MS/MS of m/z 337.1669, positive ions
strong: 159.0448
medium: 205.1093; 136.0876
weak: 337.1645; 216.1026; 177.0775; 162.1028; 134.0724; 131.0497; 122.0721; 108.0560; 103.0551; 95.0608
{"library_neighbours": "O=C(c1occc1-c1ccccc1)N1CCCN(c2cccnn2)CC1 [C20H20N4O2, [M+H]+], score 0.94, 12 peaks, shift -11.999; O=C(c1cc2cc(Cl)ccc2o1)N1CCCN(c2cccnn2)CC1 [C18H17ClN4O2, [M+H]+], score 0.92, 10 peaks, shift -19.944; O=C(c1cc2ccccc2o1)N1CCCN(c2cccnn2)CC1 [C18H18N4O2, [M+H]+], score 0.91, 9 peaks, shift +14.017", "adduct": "[M+H]+", "neutral_mass": "336.1586", "candidate_formulas": "C14H23F3N4S (+0.2 ppm), C19H20N4O2 (+3.0 ppm), C15H25FO7 (+3.5 ppm), C15H26ClFN2O3 (-5.9 ppm), C16H26F2O3S (+7.6 ppm); 41 CHNOPSFCl formulas within 10 ppm", "formula": "C19H20N4O2", "smiles": "Cc1c(C(=O)N2CCCN(c3cccnn3)CC2)oc2ccccc12", "instrument": "Bruker timsTOF Pro 2", "collision_energy": "40 eV", "ccs": "175.8"}
